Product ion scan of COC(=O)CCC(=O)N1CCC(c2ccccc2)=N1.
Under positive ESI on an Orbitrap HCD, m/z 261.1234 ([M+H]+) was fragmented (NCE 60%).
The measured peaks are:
# m/z (Th)	relative abundance [%]
51.0228	2
53.0384	5
55.0177	17
56.0493	5
77.0383	20
84.0441	10
87.0437	7
95.0489	78
105.0444	16
115.0387	3
118.0649	12
130.0649	100
147.0915	5
173.0709	5
